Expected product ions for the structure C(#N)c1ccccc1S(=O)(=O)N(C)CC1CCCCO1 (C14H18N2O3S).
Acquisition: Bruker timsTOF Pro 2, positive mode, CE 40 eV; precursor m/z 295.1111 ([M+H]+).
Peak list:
102.034=999 = C7H4N+, 165.996=613 = C7H4NO2S+, 130.041=372, 81.070=232 = C6H9+, 79.055=195 = C6H7+, 197.039=156 = C8H9N2O2S+, 209.039=98 = C9H9N2O2S+, 120.045=68, 77.039=36 = C6H5+, 86.060=32 = C4H8NO+, 75.023=24 = C6H3+
